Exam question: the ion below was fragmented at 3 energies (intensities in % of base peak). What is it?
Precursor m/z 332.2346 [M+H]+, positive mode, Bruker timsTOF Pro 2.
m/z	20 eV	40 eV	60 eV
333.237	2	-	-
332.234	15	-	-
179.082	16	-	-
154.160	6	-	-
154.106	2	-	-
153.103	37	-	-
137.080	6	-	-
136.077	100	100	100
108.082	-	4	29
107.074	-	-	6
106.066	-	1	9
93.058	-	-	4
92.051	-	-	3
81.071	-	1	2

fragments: 179.082 C9H11N2O2+; 153.103 C8H13N2O+; 136.077 C8H10NO+; 108.082 C7H10N+
formula: C19H29N3O2
name: 1-[(1,6-dimethyl-2-oxo-1,2-dihydropyridin-3-yl)methyl]-3-{spiro[4.5]decan-6-yl}urea
smiles: C1CCCC12CCCCC2NC(=O)NCc1ccc(C)n(C)c1=O
